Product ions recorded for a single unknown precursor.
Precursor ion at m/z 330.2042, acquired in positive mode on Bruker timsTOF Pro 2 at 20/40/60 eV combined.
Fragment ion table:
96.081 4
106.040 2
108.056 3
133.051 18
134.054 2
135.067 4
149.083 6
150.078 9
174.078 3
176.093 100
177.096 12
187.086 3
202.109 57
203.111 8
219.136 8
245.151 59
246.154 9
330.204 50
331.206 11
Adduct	[M+H]+
Formula	C16H23N7O
Name	N-cyclopropyl-2-[4-(9-methyl-9H-purin-6-yl)piperazin-1-yl]propanamide
Smiles	Cn1cnc2c(N3CCN(C(C)C(=O)NC4CC4)CC3)ncnc21
